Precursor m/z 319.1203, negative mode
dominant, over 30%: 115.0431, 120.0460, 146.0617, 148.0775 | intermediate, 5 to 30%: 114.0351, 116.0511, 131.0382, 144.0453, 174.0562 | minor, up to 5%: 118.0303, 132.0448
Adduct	[M-H]-
Candidate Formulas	C18H16N4O2 (+0.8 ppm), C10H17F5N4O2 (+1.3 ppm), C13H22FN2O4P (-8.0 ppm), C9H19F3N4O5 (-9.9 ppm); 51 CHNOPSFCl formulas within 10 ppm
Formula	C18H16N4O2
Fragments	174.0562 C10H8NO2-; 148.0775 C9H10NO-; 146.0617 C9H8NO-; 144.0453 C9H6NO-; 120.0460 C7H6NO-; 116.0511 C8H6N-; 115.0431 C8H5N-; 114.0351 C8H4N-
Rdbe	13
Groups	amide; phenol; benzene ring
Smiles	O=C(c1ccc(-n2ccnn2)cc1)N1CCCc2cccc(O)c21
Instrument	Bruker timsTOF Pro 2
Collision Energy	60 eV
Ccs	176.4
